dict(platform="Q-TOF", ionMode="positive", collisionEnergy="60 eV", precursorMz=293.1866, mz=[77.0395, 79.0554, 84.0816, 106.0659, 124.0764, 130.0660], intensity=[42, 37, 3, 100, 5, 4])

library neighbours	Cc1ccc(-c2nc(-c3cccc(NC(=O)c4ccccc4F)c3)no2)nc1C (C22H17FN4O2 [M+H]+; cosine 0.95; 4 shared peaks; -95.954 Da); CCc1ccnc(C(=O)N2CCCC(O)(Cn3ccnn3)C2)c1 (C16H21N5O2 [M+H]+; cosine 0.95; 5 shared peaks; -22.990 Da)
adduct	[M+H]+
neutral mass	292.1787
candidate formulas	C13H25FN2O4 (-1.8 ppm), C16H24N2O3 (+2.2 ppm), C14H29O4P (-3.5 ppm), C14H21FN6 (-6.3 ppm); 13 CHNOPSFCl formulas within 10 ppm
formula	C16H24N2O3
fragments	124.0764 C7H10NO+; 106.0659 C7H8N+; 84.0816 C5H10N+; 79.0554 C6H7+; 77.0395 C6H5+
smiles	CCc1ccnc(C(=O)N2CC(COC)OC(C)(C)C2)c1
